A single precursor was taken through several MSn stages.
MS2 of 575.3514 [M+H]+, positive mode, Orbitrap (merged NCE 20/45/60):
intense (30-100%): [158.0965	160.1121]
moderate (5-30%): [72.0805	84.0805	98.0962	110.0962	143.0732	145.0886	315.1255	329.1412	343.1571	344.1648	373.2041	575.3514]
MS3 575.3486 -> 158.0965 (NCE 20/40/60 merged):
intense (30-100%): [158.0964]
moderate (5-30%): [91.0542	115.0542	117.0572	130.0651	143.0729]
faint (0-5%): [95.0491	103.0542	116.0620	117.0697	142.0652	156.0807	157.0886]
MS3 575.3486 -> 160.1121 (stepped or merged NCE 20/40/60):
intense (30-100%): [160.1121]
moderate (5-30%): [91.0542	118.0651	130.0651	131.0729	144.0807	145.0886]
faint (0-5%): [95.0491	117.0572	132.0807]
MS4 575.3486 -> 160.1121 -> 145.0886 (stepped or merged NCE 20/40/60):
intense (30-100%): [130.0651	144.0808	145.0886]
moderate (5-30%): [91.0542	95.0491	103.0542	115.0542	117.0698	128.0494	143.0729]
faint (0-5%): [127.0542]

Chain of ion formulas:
C36H43N6O+ -(C25H31N5O)-> C11H12N+
C36H43N6O+ -(C25H29N5O)-> C11H14N+ -(CH3)-> C10H11N+
Q: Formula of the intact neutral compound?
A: C36H42N6O
Q: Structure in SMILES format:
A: Cc1cn(CCN2CCN(c3ccccc3-c3cc(C#N)cc(C(=O)NCCCN4CCCC4)c3)CC2)c2ccccc12
